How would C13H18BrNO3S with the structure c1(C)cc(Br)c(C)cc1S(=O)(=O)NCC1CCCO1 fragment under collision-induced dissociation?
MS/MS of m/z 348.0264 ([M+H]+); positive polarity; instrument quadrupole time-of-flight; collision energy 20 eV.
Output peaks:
{67.0548:12 <C5H7+>; 84.0812:100 <C5H10N+>; 85.0649:35 <C5H9O+>; 109.9909:8; 164.0381:41 <C5H10NO3S+>; 182.9803:26 <C8H8Br+>; 210.9869:7; 246.9434:35 <C8H8BrO2S+>; 263.9697:22 <C8H11BrNO2S+>; 275.9690:10 <C9H11BrNO2S+>; 348.0272:35 <C13H19BrNO3S+>}
